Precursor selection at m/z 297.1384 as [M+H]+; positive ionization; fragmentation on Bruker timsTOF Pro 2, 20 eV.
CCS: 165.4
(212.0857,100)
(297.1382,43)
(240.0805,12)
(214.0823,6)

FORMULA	C13H20N4O2S
SMILES	COCCc1nsc(N2CCCC2C(=O)NC2CC2)n1
